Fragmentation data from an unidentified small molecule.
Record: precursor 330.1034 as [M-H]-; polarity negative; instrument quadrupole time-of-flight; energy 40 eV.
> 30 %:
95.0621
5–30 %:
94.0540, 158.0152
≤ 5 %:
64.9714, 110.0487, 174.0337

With [M-H]- as the ion type, we get M = 330.1034 + 1.0073 = 331.1107.
Of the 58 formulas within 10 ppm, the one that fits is C15H17N5O2S (+1.1 ppm, RDBE 10).
With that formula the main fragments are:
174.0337 C5H8N3O2S-, loss of C10H8N2
95.0621 C5H7N2-, loss of C10H9N3O2S
94.0540 C5H6N2-, loss of C10H10N3O2S
This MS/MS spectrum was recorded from Cc1n[nH]c(C)c1S(=O)(=O)NCc1cnn(-c2ccccc2)c1, which has the formula C15H17N5O2S.
